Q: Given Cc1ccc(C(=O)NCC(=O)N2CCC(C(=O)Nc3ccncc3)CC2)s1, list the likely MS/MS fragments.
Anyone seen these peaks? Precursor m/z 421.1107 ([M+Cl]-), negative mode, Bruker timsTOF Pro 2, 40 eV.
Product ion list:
93.046/20
99.020/6
110.062/2
180.013/23
193.061/5
204.114/100
287.115/6
291.080/17
385.133/23
Ion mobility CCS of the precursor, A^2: 283.3
